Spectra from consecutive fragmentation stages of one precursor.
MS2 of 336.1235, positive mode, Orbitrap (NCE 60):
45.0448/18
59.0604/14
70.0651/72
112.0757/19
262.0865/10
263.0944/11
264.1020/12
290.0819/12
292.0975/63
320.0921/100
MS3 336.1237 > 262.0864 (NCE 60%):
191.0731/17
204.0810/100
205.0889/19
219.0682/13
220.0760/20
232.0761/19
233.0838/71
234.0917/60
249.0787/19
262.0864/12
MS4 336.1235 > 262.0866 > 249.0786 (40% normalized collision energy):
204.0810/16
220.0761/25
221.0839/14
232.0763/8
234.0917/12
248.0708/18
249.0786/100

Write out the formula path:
C20H18NO4+ -(C3H6O2)-> C17H12NO2+ -(CH)-> C16H11NO2+
Question: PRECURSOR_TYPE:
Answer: [M]+
Question: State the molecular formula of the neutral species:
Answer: C20H18NO4+
Question: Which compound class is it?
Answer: Alkaloids and derivatives > Protoberberine alkaloids and derivatives
Question: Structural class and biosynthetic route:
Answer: Alkaloids; Tyrosine alkaloids
Question: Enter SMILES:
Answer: COc1cc2c(cc1OC)-c1cc3ccc4c(c3c[n+]1CC2)OCO4
Question: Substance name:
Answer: Epiberberine
Question: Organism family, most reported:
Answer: Ranunculaceae
